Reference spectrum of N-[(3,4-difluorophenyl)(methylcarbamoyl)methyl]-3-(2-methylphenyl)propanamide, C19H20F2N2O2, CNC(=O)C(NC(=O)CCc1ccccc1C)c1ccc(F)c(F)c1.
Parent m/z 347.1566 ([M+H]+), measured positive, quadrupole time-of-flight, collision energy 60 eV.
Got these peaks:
strong (>30%): 105.0703 [C8H9+] 119.0861 [C9H11+] 142.0468 [C7H6F2N+] 156.0627 [C8H8F2N+]
medium (5-30%): 77.0391 [C6H5+] 79.0540 [C6H7+] 91.0547 [C7H7+] 103.0548 115.0358 [C6H5F2+] 117.0701 [C9H9+]
weak (<5%): 93.0704 [C7H9+] 95.0285 [C6H4F+] 115.0545 [C9H7+]
CCS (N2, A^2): 173.3
